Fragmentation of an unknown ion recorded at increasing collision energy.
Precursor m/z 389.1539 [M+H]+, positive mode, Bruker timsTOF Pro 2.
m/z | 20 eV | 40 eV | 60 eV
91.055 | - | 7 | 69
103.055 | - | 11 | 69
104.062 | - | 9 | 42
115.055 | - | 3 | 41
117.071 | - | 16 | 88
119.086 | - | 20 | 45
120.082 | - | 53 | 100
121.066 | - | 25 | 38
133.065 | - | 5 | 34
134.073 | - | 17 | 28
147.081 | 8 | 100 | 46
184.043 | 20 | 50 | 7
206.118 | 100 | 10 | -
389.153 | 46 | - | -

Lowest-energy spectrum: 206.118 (C12H16NO2+) on top. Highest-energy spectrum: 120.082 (C8H10N+) on top.
Which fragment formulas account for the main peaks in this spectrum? 206.118 C12H16NO2+, 184.043 C8H10NO2S+, 147.081 C10H11O+, 134.073 C9H10O+, 133.065 C9H9O+, 121.066 C8H9O+, 120.082 C8H10N+, 119.086 C9H11+
Anyone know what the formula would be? C20H24N2O4S
Structural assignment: CC(c1ccc(S(N)(=O)=O)cc1)N(C)C(=O)COc1ccc2c(c1)CCC2
